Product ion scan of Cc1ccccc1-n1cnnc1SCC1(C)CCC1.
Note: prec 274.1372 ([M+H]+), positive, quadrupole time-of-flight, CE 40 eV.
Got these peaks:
mid, 5–30 %:
117.057, 118.065, 119.061, 123.027, 133.077, 165.049 [C8H9N2S+]
high, > 30 %:
91.055 [C7H7+], 192.060 [C9H10N3S+]
Collision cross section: 164.3
